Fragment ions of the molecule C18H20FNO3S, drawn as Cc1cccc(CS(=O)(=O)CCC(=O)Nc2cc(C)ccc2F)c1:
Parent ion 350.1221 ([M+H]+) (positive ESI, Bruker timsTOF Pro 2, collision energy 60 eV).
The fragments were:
m/z 77.039; relInt 24; label C6H5+
m/z 79.054; relInt 23; label C6H7+
m/z 103.054; relInt 17; label C8H7+
m/z 105.070; relInt 100; label C8H9+
m/z 126.071; relInt 2; label C7H9FN+
